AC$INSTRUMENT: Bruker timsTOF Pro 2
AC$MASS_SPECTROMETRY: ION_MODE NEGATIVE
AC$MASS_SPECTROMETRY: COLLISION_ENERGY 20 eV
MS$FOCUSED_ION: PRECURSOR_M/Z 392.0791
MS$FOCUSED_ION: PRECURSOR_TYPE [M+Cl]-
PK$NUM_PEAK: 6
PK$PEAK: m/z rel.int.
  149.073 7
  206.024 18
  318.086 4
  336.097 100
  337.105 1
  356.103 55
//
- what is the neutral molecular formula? C16H15F4N3O2
- What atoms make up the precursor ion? C16H15ClF4N3O2-
- Assigned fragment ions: 356.103 C16H14F4N3O2-; 336.097 C16H13F3N3O2-; 318.086 C16H11F3N3O-; 206.024 C8H4F4NO-
- Structure, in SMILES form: c1(C2(NC(=O)c3cccc(C(F)(F)F)c3F)CCOC2)nc(C)c[nH]1
